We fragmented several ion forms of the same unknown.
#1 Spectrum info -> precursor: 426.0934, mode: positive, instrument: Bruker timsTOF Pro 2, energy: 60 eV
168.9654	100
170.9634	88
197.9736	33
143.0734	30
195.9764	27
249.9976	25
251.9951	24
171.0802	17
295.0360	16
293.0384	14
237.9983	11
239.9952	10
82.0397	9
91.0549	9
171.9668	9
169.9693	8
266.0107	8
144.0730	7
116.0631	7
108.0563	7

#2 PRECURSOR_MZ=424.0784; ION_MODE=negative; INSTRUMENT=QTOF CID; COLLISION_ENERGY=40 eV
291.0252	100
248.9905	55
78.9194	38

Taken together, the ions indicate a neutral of 425.0861 from 426.0934 as [M+H]+; 425.0857 from 424.0784 as [M-H]-.
Formula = C20H20BrN5O
Fragments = from the [M+H]+ precursor, 293.0384 C12H14BrN4+; 249.9976 C10H9BrN3+; 237.9983 C9H9BrN3+; 168.9654 C7H6Br+; 82.0397 C3H4N3+
Smiles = Cc1ccccc1NC(=O)N1CCn2c(Cc3cccc(Br)c3)nnc2C1
